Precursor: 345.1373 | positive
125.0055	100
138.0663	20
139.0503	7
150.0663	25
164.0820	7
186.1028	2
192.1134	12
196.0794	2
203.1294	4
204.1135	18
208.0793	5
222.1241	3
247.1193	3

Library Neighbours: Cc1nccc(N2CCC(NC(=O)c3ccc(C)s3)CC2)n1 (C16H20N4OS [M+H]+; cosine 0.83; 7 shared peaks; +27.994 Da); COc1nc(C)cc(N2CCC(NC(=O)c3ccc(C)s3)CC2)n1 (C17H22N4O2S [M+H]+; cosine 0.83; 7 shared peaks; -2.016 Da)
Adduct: [M+H]+
Candidate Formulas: C14H24ClF3N2S (-0.2 ppm), C17H20N4O2S (-2.0 ppm), C16H25Cl2F3 (+4.3 ppm); 34 CHNOPSFCl formulas within 5 ppm
Formula: C17H20N4O2S
Fragments: 150.0663 C7H8N3O+; 138.0663 C6H8N3O+; 125.0055 C6H5OS+
Smiles: Cc1ccc(C(=O)NC(C)C2CN(C(=O)c3ccc(C)s3)C2)nn1
Instrument: Orbitrap ID-X
Collision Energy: 30% (normalized)
